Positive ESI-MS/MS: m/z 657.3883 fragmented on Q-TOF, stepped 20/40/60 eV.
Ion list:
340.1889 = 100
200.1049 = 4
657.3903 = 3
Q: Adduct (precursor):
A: [2M+Na]+
Q: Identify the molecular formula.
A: C19H27NO3
Q: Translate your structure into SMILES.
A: COc1ccccc1C1CCCN1C(=O)CC1(O)CCCCC1
Q: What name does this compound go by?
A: 2-(1-hydroxycyclohexyl)-1-[2-(2-methoxyphenyl)pyrrolidin-1-yl]ethan-1-one
